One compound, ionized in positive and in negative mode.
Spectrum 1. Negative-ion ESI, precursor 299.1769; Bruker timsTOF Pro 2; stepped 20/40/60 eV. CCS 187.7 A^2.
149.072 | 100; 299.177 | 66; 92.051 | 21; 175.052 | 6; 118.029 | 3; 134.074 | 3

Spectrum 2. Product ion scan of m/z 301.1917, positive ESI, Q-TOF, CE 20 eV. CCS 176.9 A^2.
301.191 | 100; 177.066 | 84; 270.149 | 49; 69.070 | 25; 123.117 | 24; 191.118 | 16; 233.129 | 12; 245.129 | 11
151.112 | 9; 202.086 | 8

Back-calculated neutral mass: 300.1842 from 299.1769 as [M-H]-; 300.1844 from 301.1917 as [M+H]+.
Deduce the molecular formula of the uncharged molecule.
C18H24N2O2
Identify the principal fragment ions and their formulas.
from the [M-H]- precursor, 175.052 C9H7N2O2-; 149.072 C8H9N2O-; 92.051 C6H6N-
Connectivity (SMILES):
CNC(=O)c1cccc(NC(=O)C2C(C=C(C)C)C2(C)C)c1
